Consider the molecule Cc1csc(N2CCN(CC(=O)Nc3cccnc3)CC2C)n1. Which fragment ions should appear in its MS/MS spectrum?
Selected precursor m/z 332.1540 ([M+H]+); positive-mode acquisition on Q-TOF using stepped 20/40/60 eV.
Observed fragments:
96.0815; 110
107.0606; 51
115.0327; 67
141.0486; 411
155.0642; 195
198.1068; 68
210.1065; 241
332.1546; 1000
CCS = 180.1
